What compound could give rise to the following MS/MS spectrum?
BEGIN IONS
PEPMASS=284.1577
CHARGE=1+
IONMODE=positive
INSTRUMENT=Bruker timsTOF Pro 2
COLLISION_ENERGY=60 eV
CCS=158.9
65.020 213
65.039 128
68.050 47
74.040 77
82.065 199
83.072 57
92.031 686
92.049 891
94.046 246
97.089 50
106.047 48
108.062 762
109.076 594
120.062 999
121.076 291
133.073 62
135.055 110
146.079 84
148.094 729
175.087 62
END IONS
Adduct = [M+H]+
Formula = C14H19F2N3O
Name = 1-(2,2-difluoroethyl)-N-(5-methylpyridin-2-yl)piperidine-3-carboxamide
Smiles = Cc1ccc(NC(=O)C2CCCN(CC(F)F)C2)nc1
